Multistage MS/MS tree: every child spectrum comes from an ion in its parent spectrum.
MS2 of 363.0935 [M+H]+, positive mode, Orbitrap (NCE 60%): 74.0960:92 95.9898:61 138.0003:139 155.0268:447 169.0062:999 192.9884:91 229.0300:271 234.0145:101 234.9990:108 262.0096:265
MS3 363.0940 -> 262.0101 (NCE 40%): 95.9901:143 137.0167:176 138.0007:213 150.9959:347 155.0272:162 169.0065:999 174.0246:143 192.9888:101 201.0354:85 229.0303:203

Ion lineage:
C16H19N4O2S2+ -(C5H11NO)-> C11H8N3OS2+
FORMULA: C16H18N4O2S2
SMILES: CCN(CC)C(=O)Cn1nc(-c2cccs2)c2sc(C)nc2c1=O
